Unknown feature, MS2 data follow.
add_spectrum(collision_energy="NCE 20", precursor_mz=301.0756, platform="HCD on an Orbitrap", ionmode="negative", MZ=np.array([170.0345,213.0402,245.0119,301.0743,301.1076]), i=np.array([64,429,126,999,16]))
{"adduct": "[M-H]-", "neutral_losses": "C4H8 (butene) to 245.0119", "formula": "C14H14N4O2S", "smiles": "CCCCSc1nc(=O)c2nc3ccccc3c(=O)n2[nH]1"}
